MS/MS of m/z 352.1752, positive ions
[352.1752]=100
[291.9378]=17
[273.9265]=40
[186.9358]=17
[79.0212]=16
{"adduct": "[M+Na]+", "formula": "C17H23N5O2", "instrument": "Orbitrap ID-X", "collision_energy": "NCE 20/45/60 merged"}
